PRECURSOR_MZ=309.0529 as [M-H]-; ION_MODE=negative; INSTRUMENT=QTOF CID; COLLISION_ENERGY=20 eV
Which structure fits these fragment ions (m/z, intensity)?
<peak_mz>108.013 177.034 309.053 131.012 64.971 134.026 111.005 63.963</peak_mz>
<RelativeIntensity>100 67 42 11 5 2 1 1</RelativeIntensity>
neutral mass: 310.0599
candidate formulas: C11H13F3N2O3S (+0.9 ppm), C15H16FO2PS (+2.9 ppm), C10H12F2N2O7 (-3.5 ppm), C13H11F5O3 (-8.6 ppm); 79 CHNOPSFCl formulas within 10 ppm
formula: C11H13F3N2O3S
rdbe: 5
smiles: CCNS(=O)(=O)CCNC(=O)c1ccc(F)c(F)c1F
